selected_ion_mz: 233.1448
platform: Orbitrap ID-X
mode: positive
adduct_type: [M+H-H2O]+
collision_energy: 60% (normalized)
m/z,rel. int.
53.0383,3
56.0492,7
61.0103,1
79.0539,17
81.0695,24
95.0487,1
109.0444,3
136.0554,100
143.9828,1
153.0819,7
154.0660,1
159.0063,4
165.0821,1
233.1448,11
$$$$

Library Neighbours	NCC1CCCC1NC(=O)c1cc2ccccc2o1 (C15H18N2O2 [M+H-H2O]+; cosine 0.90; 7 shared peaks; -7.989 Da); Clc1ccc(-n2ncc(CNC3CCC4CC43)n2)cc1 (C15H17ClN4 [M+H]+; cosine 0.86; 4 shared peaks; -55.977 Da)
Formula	C14H19FN2O
Fragments	136.0554 C8H7FN+; 109.0444 C7H6F+; 81.0695 C6H9+; 79.0539 C6H7+; 56.0492 C3H6N+
Diagnostic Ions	109.0444 = fluorobenzyl
Smiles	C(N)C1CCCC1NC(=O)c1cc(C)cc(F)c1
